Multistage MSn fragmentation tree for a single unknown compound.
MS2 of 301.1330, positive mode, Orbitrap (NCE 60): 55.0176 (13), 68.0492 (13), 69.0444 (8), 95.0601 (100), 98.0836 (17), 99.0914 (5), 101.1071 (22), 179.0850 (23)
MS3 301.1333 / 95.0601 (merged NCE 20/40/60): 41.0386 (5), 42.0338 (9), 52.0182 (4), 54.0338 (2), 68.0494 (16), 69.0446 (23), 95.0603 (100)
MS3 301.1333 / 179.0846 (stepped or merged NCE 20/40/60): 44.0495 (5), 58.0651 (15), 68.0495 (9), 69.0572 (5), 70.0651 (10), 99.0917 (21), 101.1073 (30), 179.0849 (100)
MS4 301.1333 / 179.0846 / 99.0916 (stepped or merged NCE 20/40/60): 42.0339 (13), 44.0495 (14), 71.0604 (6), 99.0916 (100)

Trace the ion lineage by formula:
C12H21N4O3S+, minus C7H14N2O3S gives C5H7N2+
C12H21N4O3S+, minus C6H6N2O gives C6H15N2O2S+, minus CH4O2S gives C5H11N2+
adduct	[M+H]+
formula	C12H20N4O3S
smiles	CC(C(=O)N1CCCN(S(C)(=O)=O)CC1)n1cccn1
